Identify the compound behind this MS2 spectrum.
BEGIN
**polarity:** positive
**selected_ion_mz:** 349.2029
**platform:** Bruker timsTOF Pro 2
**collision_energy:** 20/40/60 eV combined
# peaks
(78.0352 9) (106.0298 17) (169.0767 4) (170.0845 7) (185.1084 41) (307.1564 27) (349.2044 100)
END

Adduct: [M+H]+
Formula: C21H24N4O
Groups: amide; benzene ring; pyridine; piperidine; imidazole
Smiles: CC(C)n1c(C2CCCN(C(=O)c3cccnc3)C2)nc2ccccc21
